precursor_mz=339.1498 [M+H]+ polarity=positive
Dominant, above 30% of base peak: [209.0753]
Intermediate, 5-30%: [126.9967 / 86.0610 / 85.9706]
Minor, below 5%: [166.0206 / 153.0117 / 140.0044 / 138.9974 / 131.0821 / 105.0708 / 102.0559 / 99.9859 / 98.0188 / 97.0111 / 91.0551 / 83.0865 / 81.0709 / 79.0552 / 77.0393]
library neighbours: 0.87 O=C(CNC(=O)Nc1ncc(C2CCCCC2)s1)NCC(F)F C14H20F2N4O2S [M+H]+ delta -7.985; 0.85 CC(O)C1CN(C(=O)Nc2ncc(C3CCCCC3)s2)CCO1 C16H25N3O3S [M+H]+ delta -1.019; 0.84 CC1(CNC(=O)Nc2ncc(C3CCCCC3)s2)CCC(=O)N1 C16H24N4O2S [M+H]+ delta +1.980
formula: C15H22N4O3S
precursor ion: C15H23N4O3S+
smiles: NC(=O)C1CN(C(=O)Nc2ncc(C3CCCCC3)s2)CCO1
instrument: Bruker timsTOF Pro 2
collision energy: 60 eV
ccs: 180.9
